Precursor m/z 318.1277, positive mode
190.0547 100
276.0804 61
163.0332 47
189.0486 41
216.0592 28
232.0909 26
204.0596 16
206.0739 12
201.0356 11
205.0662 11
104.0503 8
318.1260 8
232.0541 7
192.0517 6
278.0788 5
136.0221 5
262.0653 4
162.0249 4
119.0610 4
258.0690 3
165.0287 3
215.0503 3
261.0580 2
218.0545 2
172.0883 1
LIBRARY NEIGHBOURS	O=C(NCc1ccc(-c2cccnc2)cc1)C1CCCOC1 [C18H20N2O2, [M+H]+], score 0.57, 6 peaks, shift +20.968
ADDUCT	[M+H]+
FORMULA	C16H19N3O2S
FRAGMENTS	276.0804 C13H14N3O2S+; 216.0592 C11H10N3S+; 190.0547 C10H10N2S+; 189.0486 C10H9N2S+; 163.0332 C8H7N2S+
GROUPS	amide, pyridine, thiazole
SMILES	C=CCOC(C)C(=O)NC(C)c1nc(-c2ccncc2)cs1
INSTRUMENT	Bruker timsTOF Pro 2
COLLISION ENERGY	40 eV
CCS	184.8
